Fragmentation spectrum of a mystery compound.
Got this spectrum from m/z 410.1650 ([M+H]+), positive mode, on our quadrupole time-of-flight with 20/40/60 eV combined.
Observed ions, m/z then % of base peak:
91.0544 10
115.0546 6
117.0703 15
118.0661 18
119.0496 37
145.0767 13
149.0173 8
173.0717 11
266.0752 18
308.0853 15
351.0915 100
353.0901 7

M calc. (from [M+H]+): 410.1650 - 1.0073 = 409.1577 Da
137 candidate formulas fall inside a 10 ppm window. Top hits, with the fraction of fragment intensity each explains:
C16H26F2N3O5P -0.2 ppm, 97%
C15H22F3N5O5 +1.0 ppm, 97%
C21H23N5O2S +1.2 ppm, 97%
C20H25ClFN3O3 +2.1 ppm, 97%
C19H25FN3O4P +2.6 ppm, 97%
Fragment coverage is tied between C21H23N5O2S and C15H22F3N5O5; the assignment is C21H23N5O2S (+1.2 ppm, RDBE 13).
Main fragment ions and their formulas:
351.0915 C18H15N4O2S+, loss of C3H9N
308.0853 C17H14N3OS+, loss of C4H10N2O
266.0752 C15H12N3S+, loss of C6H12N2O2
91.0544 C7H7+, loss of C14H17N5O2S
Structural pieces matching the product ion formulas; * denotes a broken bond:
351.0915 *C(=O)NC(=O)CSc1nnc(-c2cccc(C)c2)n1-c1ccccc1
308.0853 *C(=O)CSc1nnc(-c2cccc(C)c2)n1-c1ccccc1
266.0752 *Sc1nnc(-c2cccc(C)c2)n1-c1ccccc1
91.0544 *c1cccc(C)c1
Identity: 1-(2-{[5-(3-methylphenyl)-4-phenyl-4H-1,2,4-triazol-3-yl]sulfanyl}acetyl)-3-(propan-2-yl)urea, C21H23N5O2S, structure Cc1cccc(-c2nnc(SCC(=O)NC(=O)NC(C)C)n2-c2ccccc2)c1.
